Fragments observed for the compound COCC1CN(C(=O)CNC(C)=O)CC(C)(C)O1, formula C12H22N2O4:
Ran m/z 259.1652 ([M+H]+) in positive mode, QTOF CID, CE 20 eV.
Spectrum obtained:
peak(84.0815, 4) C5H10N+
peak(86.0973, 5) C5H12N+
peak(88.0764, 2) C4H10NO+
peak(100.0399, 5) C4H6NO2+
peak(110.0967, 2) C7H12N+
peak(128.1075, 3) C7H14NO+
peak(142.1228, 3) C8H16NO+
peak(160.1337, 100) C8H18NO2+
peak(199.1445, 6) C10H19N2O2+
peak(217.1554, 18) C10H21N2O3+
peak(227.1396, 2) C11H19N2O3+
peak(241.1551, 23) C12H21N2O3+
peak(259.1659, 16) C12H23N2O4+
CCS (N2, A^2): 160.9
